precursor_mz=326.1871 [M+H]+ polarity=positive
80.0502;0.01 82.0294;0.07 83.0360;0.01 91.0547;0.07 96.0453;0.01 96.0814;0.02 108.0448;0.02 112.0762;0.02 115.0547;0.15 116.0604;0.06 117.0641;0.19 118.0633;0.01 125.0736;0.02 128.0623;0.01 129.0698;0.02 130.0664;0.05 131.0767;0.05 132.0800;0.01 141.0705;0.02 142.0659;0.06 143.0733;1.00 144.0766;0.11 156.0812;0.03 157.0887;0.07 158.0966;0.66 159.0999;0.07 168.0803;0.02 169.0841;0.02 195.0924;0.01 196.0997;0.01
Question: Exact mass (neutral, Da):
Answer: 325.1790
Question: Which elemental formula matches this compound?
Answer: C19H23N3O2
Question: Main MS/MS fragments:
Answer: 158.0966 C11H12N+, 157.0887 C11H11N+, 143.0733 C10H9N+, 115.0547 C9H7+, 82.0294 C4H4NO+
Question: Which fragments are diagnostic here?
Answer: 130.0664 = indolylmethyl (quinolinium)
Question: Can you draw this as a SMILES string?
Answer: CCCc1ncc(CNC(=O)C(C)c2cn(C)c3ccccc23)o1
Question: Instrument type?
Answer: Bruker timsTOF Pro 2
Question: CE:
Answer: 60 eV
Question: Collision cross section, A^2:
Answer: 175.9
